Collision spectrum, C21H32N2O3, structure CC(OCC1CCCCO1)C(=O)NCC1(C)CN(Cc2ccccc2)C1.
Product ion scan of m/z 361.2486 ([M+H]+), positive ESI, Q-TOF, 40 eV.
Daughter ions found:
81.0698 37 [C6H9+]; 91.0546 1000 [C7H7+]; 99.0809 59 [C6H11O+]; 120.0813 178 [C8H10N+]
CCS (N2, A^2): 185.3
